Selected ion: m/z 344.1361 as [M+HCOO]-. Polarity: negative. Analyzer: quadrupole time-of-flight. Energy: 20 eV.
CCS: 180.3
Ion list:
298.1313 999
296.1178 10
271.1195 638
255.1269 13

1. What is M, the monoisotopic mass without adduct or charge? 299.1382
2. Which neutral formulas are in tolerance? C15H17N5O2 (-1.1 ppm), C7H19ClFN9O (-2.1 ppm), C9H19F2N5O4 (-8.7 ppm); 23 CHNOPSFCl formulas within 10 ppm
3. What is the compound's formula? C15H17N5O2
4. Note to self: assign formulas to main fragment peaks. 298.1313 C15H16N5O2-; 271.1195 C14H15N4O2-
5. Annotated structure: c1cc(C(=O)N2CCCC(C(N)=O)C2)ccc1-n1cnnc1
